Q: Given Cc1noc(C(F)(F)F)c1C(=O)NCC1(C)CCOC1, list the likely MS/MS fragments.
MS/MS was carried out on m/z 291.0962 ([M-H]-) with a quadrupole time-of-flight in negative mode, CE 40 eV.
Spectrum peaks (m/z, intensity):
strong (>30%): 68.9955 [CF3-] 134.9930 [C4F3NO-] 150.0164
medium (5-30%): 65.9970 92.9952 100.0200 106.9991 [C3F3N-] 108.9914 123.0058 133.0408
weak (<5%): 100.0231 106.9933
Collision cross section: 168.8
